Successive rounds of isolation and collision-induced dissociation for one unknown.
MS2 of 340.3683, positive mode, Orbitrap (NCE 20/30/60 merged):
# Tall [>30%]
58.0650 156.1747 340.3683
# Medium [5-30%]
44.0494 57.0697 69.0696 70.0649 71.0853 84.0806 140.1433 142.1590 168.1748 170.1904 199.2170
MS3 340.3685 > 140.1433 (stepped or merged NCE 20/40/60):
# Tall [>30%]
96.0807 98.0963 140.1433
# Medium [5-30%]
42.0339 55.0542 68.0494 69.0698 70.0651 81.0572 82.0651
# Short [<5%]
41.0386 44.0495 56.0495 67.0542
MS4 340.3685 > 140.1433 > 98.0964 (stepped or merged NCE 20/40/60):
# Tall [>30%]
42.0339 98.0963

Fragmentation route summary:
C21H46N3+ -(C12H28N2)-> C9H18N+ -(C3H6)-> C6H12N+
adduct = [M+H]+
formula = C21H45N3
class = Diazinanes
name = hexetidine
smiles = CCCCC(CC)CN1CN(CC(CC)CCCC)CC(C)(N)C1
